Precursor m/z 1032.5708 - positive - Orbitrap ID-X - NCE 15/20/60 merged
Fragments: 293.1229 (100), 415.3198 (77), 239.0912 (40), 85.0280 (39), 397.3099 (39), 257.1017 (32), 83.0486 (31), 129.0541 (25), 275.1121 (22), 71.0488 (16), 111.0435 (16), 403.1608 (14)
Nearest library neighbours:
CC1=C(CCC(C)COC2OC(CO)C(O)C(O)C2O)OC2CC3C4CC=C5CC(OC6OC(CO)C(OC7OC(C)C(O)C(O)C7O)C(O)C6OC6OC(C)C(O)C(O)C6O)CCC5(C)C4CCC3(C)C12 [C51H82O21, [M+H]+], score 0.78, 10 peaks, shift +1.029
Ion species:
[M+NH4]+
What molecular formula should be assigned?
C51H82O20
Which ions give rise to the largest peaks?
415.3198 C27H43O3+; 293.1229 C12H21O8+; 85.0280 C4H5O2+
Identify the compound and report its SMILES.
CC1CCC2(OC1)OC1CC3C4CC=C5CC(OC6OC(CO)C(OC7OC(C)C(OC8OC(C)C(O)C(O)C8O)C(O)C7O)C(O)C6OC6OC(C)C(O)C(O)C6O)CCC5(C)C4CCC3(C)C1C2C
Identify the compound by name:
Formosanin C
